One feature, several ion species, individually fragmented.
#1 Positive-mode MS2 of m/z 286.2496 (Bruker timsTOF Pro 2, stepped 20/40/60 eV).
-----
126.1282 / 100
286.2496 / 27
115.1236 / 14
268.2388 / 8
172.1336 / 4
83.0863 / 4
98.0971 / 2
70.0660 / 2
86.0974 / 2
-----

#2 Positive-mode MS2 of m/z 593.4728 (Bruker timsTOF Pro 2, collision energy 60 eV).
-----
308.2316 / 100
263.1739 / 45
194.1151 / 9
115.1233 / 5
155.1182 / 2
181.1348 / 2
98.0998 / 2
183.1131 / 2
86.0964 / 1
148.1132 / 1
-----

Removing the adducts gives 285.2423 from 286.2496 as [M+H]+, 285.2418 from 593.4728 as [2M+Na]+.
formula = C15H31N3O2
fragments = from the [M+H]+ precursor, 268.2388 C15H30N3O+; 172.1336 C9H18NO2+; 126.1282 C8H16N+; 115.1236 C6H15N2+; 83.0863 C6H11+
smiles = N1(C(C)C(=O)NCC(C)(O)CN(C)C)C(C)CCC1C
